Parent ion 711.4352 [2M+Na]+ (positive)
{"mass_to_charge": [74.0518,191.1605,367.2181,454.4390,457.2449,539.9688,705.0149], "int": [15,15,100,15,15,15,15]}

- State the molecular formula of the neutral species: C19H28N4O2
- Give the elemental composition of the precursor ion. C38H56N8NaO4+
- MS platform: Bruker timsTOF Pro 2
- Which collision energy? 60 eV
- Collision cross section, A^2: 248.5
